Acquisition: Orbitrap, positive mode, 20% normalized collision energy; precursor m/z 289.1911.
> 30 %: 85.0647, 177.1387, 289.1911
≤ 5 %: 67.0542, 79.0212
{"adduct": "[M+H]+", "neutral_mass": "288.1838", "formula": "C17H24N2O2", "rdbe": "7", "smiles": "O=C(C1CCCCO1)N1CCC(Cc2cccnc2)CC1"}
